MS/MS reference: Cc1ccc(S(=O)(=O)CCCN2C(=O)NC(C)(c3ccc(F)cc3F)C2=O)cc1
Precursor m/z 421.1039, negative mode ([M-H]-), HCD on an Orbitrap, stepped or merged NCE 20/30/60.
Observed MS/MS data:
BEGIN PEAKS
41.9982	12 CNO-
63.9620	25 O2S-
91.0548	10 C7H7-
93.0141	6 C6H2F-
107.0498	3
113.0204	18 C6H3F2-
141.0155	2
155.0171	100 C7H7O2S-
162.0358	71 C9H5FNO-
182.0421	6 C9H6F2NO-
205.0415	45 C10H6FN2O2-
421.1039	47 C20H19F2N2O4S-
END PEAKS
